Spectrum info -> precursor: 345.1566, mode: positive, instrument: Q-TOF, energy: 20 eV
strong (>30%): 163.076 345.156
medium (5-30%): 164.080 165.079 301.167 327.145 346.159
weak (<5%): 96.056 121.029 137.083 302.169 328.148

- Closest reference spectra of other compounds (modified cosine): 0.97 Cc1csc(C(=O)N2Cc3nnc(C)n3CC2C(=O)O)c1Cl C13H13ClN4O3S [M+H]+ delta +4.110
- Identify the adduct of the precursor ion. [M+H]+
- Which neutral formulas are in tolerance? C15H25N2O5P (-2.3 ppm), C17H20N4O4 (+2.5 ppm), C15H17FN8O (-4.7 ppm); 60 CHNOPSFCl formulas within 10 ppm
- Deduce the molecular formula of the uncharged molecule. C17H20N4O4
- Elucidated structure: CCCOc1cccc(C(=O)N2Cc3nnc(C)n3CC2C(=O)O)c1
- Best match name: 3-methyl-7-(3-propoxybenzoyl)-5H,6H,7H,8H-[1,2,4]triazolo[4,3-a]pyrazine-6-carboxylic acid
